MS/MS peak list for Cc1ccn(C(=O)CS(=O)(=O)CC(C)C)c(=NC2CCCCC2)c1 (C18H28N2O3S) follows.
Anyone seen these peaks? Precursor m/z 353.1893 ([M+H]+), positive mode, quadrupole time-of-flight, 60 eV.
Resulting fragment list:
**+++ (over 30%)** 92.0499 [C6H6N+]	108.0687 [C6H8N2+]	109.0763 [C6H9N2+]
**++ (5 to 30%)** 80.0496	81.0572	121.0765 [C7H9N2+]	135.0557 [C7H7N2O+]	149.0714 [C8H9N2O+]
**+ (up to 5%)** 110.0603	133.0760 [C8H9N2+]
CCS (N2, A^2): 186.8
